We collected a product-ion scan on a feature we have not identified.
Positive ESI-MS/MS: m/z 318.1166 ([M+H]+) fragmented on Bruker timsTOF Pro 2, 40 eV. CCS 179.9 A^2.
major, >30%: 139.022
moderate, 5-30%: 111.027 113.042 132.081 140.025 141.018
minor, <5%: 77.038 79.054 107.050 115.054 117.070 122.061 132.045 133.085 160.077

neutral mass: 317.1086
precursor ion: C17H20NO3S+
fragments: 139.022 C7H7OS+; 132.081 C9H10N+; 113.042 C6H9S+
formula: C17H19NO3S
rdbe: 9
groups: carboxylic acid, amide, benzene ring, thiophene
smiles: Cc1scc(C(=O)Nc2ccc(CC(C)C(=O)O)cc2)c1C
